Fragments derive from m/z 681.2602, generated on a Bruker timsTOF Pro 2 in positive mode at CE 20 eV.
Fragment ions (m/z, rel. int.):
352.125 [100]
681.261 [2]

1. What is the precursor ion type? [2M+Na]+
2. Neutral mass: 329.1351
3. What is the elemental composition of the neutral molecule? C15H18F3N3O2
